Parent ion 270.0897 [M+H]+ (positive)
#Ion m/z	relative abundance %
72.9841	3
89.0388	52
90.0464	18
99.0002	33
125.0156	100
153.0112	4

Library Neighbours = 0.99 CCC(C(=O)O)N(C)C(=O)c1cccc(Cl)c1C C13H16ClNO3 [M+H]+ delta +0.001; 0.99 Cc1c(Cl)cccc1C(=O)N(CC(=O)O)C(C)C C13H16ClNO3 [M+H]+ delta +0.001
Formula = C13H16ClNO3
Fragments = 153.0112 C8H6ClO+, 125.0156 C7H6Cl+, 90.0464 C7H6+, 89.0388 C7H5+
Rdbe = 6
Name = (2S)-2-[(3-chloro-2-methylphenyl)formamido]-3-methylbutanoic acid
Smiles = Cc1c(Cl)cccc1C(=O)NC(C(=O)O)C(C)C
Instrument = Bruker timsTOF Pro 2
Collision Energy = 60 eV
Ccs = 228.1
